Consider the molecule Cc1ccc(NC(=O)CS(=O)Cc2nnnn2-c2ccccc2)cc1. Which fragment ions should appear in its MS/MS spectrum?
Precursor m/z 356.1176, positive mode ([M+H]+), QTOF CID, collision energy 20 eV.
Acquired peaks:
108.0807 6
131.0603 27
134.0625 8
138.0372 16
146.0607 54
148.0764 6
150.0916 81
160.0756 13
161.0828 14
163.0338 6
165.0478 9
175.0330 7
177.0486 9
177.0774 68
178.0322 20
180.0427 6
180.0484 16
191.0398 5
196.0432 10
207.0346 100
Ion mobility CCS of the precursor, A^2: 180.9
